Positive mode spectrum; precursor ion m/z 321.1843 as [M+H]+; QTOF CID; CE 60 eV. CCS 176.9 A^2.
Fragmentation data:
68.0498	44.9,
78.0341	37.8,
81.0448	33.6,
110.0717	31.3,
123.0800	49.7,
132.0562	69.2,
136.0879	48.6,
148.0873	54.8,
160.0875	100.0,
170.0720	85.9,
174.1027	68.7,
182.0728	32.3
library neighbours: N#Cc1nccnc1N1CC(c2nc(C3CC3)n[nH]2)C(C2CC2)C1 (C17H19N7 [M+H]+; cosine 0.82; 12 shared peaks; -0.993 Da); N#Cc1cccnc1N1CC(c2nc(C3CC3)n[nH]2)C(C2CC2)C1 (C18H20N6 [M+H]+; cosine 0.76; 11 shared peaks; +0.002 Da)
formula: C18H20N6
fragments: 170.0720 C10H8N3+, 160.0875 C9H10N3+, 132.0562 C7H6N3+
rdbe: 12
smiles: c1(N2CC(c3nc(C4CC4)n[nH]3)C(C3CC3)C2)cnccc1C#N
